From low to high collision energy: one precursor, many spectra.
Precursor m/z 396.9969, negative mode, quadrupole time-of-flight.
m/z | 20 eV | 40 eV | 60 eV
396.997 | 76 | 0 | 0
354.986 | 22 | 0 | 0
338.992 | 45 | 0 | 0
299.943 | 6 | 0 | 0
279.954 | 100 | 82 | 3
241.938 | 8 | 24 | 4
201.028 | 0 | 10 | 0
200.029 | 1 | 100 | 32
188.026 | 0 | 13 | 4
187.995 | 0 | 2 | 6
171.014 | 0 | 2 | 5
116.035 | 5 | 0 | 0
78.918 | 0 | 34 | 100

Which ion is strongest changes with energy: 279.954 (C10H7BrN3S-) at the low end, 78.918 (Br-) at the high end.
Question: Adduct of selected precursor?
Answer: [M-H]-
Question: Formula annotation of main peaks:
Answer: 354.986 C12H12BrN4O2S-, 338.992 C12H12BrN4OS-, 279.954 C10H7BrN3S-, 241.938 C7H5BrN3S-, 200.029 C10H6N3S-, 78.918 Br-
Question: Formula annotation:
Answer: C14H15BrN4O3S
Question: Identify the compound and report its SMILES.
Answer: CC(=O)N1CC(OCC(=O)Nc2cc(-c3ccc(Br)s3)n[nH]2)C1
